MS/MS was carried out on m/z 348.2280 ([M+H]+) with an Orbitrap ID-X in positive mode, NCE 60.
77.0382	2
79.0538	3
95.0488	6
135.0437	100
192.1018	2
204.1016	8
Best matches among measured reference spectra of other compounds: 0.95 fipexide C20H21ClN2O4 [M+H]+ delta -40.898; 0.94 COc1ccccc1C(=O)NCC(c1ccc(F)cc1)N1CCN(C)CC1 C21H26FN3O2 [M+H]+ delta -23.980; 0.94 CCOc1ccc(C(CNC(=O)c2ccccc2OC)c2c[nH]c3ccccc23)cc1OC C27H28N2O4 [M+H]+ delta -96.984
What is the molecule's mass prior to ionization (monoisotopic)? 347.2209
What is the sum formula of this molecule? C19H29N3O3
What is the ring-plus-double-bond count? 7
Substructures: amide; methoxy; tertiary amine; benzene ring
Canonical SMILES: CCN(CC)C(=O)CN1CCCN(C(=O)c2ccccc2OC)CC1
